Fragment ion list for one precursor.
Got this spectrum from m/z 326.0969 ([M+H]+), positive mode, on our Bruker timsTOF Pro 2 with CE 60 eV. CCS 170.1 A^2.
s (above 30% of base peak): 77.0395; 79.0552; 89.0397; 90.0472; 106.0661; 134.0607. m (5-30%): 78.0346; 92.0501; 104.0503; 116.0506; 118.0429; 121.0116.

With [M+H]+ as the ion type, we get M = 326.0969 - 1.0073 = 325.0896.
66 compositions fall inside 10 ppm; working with C17H15N3O2S (+3.5 ppm; RDBE 12).
Interpreting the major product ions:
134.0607 C8H8NO+, loss of C9H8N2OS
121.0116 C7H5S+, loss of C10H11N3O2
106.0661 C7H8N+, loss of C10H8N2O2S
90.0472 C7H6+, loss of C10H10N3O2S
89.0397 C7H5+, loss of C10H11N3O2S
79.0552 C6H7+, loss of C11H9N3O2S
77.0395 C6H5+, loss of C11H11N3O2S; phenyl
Matched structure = 3-{[(5-benzyl-1,3,4-oxadiazol-2-yl)sulfanyl]methyl}benzamide, C17H15N3O2S, NC(=O)c1cccc(CSc2nnc(Cc3ccccc3)o2)c1
